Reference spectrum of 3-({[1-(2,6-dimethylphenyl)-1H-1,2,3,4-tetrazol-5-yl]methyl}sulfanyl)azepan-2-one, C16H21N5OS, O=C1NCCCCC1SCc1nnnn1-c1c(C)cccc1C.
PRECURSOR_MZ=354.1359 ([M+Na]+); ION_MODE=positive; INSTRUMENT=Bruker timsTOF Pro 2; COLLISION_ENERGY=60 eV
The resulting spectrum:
[67.050,8], [69.033,12] "C4H5O+", [81.034,12] "C5H5O+", [86.098,15] "C5H12N+", [94.040,9], [97.087,11], [103.055,100] "C8H7+", [105.068,11], [106.066,11], [121.052,13], [130.065,36], [130.072,12], [136.062,15], [141.036,11] "C7H9OS+", [142.046,20]
Collision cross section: 184.5
